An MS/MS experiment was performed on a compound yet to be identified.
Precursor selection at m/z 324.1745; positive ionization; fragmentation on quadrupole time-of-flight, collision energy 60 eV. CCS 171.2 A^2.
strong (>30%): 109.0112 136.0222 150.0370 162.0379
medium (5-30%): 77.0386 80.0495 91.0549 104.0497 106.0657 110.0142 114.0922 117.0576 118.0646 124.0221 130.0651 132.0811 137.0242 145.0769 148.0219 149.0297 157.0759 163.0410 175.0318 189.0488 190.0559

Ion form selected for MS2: [M+H]+. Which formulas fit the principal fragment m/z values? 162.0379 C9H8NS+; 150.0370 C8H8NS+; 136.0222 C7H6NS+; 124.0221 C6H6NS+; 104.0497 C7H6N+. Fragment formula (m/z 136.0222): C7H6NS+. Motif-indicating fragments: 77.0386 = phenyl. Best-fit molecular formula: C16H25N3O2S. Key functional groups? tertiary amine; aniline nitrogen; sulfonamide; benzene ring; piperazine. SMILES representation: CCC1CC1CN1CCN(c2ccccc2S(N)(=O)=O)CC1. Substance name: rac-2-(4-{[(1R,2R)-2-ethylcyclopropyl]methyl}piperazin-1-yl)benzene-1-sulfonamide.
